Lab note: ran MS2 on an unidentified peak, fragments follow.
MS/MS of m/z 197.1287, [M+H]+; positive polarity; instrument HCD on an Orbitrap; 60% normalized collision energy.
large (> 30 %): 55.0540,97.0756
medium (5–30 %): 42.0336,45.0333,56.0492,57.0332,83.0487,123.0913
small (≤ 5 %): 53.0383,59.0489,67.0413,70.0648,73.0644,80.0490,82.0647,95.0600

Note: [M+H]+ assumed; M = 197.1287 - 1.0073 = 196.1214 Da.
Candidates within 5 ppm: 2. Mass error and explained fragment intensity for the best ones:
C10H16N2O2 +1.3 ppm, 100%
C7H17FN2O3 -4.6 ppm, 6%
Fragment-based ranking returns C10H16N2O2; error = +1.3 ppm, RDBE = 4.
Sub-formulas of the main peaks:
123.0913 C7H11N2+, loss of C3H6O2
97.0756 C5H9N2+, loss of C5H8O2
83.0487 C5H7O+, loss of C5H10N2O
57.0332 C3H5O+, loss of C7H12N2O
55.0540 C4H7+, loss of C6H10N2O2
53.0383 C4H5+, loss of C6H12N2O2
45.0333 C2H5O+, loss of C8H12N2O
Fragments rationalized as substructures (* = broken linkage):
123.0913 *C(C)n1nc(C)cc1C
97.0756 *n1nc(C)cc1C
83.0487 *C(=O)C(C)C(*)C
57.0332 *C(=O)C(*)C
We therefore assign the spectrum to n1c(C)cc(C)n1C(C)C(C)C(=O)O, a compound of formula C10H16N2O2.
